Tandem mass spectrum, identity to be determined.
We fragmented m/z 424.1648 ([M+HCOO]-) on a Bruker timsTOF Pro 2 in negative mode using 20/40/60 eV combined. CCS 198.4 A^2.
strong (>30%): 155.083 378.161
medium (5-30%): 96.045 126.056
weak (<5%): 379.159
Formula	C19H26ClN3O3
Smiles	CC(C)C(CNC(=O)N1CCC2(CC1)NC(=O)CO2)c1ccc(Cl)cc1
